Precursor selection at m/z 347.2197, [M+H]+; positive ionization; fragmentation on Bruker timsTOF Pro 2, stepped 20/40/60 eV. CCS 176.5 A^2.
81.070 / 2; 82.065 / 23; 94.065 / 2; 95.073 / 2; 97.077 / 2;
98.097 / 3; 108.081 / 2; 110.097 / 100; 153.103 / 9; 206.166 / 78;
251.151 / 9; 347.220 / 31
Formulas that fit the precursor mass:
C16H30F4O3 (-2.0 ppm), C17H26N6O2 (+2.0 ppm), C16H31ClN4O2 (-3.3 ppm), C18H35O2PS (+8.3 ppm); 29 CHNOPSFCl formulas within 10 ppm
Give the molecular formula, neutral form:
C17H26N6O2
Q: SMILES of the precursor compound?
CNC(=O)Cc1noc(CN2CCCCC2Cn2nc(C)cc2C)n1
